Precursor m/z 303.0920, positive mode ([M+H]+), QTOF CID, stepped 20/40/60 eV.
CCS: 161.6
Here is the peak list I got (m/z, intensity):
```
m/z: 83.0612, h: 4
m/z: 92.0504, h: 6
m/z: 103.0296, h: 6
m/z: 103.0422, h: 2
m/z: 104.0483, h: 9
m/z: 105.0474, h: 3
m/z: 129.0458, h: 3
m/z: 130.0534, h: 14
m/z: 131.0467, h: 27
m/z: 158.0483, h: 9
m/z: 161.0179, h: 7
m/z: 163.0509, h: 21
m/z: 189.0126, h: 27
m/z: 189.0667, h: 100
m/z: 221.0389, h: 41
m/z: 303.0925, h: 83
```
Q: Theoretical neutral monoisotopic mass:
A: 302.0837
Q: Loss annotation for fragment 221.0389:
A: C4H6N2
Q: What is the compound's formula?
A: C14H14N4O2S
Q: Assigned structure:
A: COC(=O)c1cccn2cc(CSc3nccn3C)nc12
